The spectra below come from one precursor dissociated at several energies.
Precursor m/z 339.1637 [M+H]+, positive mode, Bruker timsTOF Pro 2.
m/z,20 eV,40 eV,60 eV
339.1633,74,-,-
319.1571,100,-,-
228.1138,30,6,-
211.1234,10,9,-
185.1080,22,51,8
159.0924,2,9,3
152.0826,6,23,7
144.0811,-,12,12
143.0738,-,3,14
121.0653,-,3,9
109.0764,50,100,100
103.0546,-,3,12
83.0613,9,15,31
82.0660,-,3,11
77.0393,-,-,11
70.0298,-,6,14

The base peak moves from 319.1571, C16H20FN4O2+, at the lowest energy to 109.0764, C6H9N2+, at the highest.
What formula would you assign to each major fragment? 319.1571 C16H20FN4O2+; 185.1080 C9H14FN2O+; 109.0764 C6H9N2+; 103.0546 C8H7+; 83.0613 C4H7N2+; 70.0298 C3H4NO+
What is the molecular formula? C16H20F2N4O2
SMILES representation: CC(NC(=O)NC(C)c1cnn(C)c1)c1cccc(OC(F)F)c1
What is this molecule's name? 1-{1-[3-(difluoromethoxy)phenyl]ethyl}-3-[1-(1-methyl-1H-pyrazol-4-yl)ethyl]urea
